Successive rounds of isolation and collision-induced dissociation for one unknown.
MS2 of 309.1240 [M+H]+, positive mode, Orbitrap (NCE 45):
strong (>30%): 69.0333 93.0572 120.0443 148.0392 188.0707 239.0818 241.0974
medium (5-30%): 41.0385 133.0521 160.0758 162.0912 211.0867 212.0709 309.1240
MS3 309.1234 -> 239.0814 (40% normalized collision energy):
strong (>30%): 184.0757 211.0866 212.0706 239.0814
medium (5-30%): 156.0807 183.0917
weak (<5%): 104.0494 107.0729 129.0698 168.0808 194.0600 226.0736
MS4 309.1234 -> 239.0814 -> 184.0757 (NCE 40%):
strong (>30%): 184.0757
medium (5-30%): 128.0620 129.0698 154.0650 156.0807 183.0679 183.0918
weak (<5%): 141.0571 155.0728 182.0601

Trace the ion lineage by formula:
C18H17N2O3+ -(C4H6O)-> C14H11N2O2+ -(C2HNO)-> C12H10NO+
formula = C18H16N2O3
smiles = Cc1ccc2c(c1)NC(=O)c1cc(NC(=O)C3CC3)ccc1O2
